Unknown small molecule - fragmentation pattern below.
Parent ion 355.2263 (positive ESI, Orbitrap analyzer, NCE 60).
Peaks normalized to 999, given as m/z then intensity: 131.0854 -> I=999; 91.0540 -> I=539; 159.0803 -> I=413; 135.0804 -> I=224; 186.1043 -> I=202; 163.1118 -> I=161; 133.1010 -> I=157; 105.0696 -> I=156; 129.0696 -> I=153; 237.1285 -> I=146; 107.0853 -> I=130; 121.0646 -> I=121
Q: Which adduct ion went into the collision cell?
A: [M+H]+
Q: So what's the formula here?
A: C23H30O3
Q: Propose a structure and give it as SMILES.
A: CCOC(=O)C=C(C)C=CC=C(C)C=Cc1c(C)cc(OC)c(C)c1C
Q: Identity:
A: etretinate
